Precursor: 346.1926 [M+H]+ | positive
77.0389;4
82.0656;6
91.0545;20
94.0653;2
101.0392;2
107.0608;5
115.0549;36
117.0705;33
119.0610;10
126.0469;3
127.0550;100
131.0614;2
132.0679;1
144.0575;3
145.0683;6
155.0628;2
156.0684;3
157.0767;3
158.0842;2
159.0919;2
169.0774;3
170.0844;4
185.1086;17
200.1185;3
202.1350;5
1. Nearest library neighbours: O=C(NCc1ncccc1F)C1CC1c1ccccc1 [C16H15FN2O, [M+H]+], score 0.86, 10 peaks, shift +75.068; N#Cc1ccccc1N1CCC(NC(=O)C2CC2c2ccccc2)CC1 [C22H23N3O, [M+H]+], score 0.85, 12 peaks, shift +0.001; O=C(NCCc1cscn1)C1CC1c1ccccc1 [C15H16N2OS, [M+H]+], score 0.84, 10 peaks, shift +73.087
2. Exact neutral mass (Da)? 345.1841
3. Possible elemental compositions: C22H23N3O (+3.5 ppm), C14H24F5N3O (+4.0 ppm), C12H21F2N9O (+4.7 ppm), C14H30F2NO4P (-7.9 ppm); 36 CHNOPSFCl formulas within 10 ppm
4. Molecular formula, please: C22H23N3O
5. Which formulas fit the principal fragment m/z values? 202.1350 C12H16N3+, 185.1086 C12H13N2+, 127.0550 C10H7+, 119.0610 C7H7N2+, 117.0705 C9H9+, 115.0549 C9H7+, 91.0545 C7H7+, 82.0656 C5H8N+
6. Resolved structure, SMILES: C1CN(C(=O)C2CC2c2ccccc2)CCC1c1nc2ccccc2[nH]1
7. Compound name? 2-[1-(2-phenylcyclopropanecarbonyl)piperidin-4-yl]-1H-1,3-benzodiazole
8. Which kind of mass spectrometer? Bruker timsTOF Pro 2
9. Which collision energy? 60 eV
10. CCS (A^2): 183.1
